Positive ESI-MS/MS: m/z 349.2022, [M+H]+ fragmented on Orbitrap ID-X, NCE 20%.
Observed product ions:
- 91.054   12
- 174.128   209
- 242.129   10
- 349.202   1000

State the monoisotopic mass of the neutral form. 348.1950
Precursor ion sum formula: C21H25N4O+
Fragment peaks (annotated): 174.128 C12H16N+
Looking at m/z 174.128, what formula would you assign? C12H16N+
Proposed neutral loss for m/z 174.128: C9H9N3O
Which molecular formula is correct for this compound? C21H24N4O
RDBE: 12
Predicted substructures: amide; tertiary amine; benzene ring; pyridine; piperidine; imidazole
Translate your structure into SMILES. Cc1ccn2cc(C(=O)NC3CCN(Cc4ccccc4)CC3)nc2c1
